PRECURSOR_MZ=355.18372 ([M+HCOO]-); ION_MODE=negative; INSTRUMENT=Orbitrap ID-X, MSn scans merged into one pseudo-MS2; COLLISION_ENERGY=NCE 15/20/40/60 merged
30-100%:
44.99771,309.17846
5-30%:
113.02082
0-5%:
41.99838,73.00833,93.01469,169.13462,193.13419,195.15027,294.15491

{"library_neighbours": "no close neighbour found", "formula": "C17H24F2N2O", "smiles": "CC(NC(=O)C(N)CC1CCCCC1)c1ccc(F)c(F)c1"}
